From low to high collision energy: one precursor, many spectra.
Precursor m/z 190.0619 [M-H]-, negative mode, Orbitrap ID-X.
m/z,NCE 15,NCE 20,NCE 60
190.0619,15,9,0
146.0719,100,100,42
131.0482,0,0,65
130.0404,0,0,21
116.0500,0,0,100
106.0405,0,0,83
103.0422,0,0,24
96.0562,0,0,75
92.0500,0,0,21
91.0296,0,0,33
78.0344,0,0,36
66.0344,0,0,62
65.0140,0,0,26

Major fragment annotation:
146.0719 C8H8N3-; 131.0482 C7H5N3-; 130.0404 C7H4N3-
Empirical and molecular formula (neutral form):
C9H9N3O2
Output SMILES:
Cc1cc2ncc(C(=O)O)c(C)n2n1
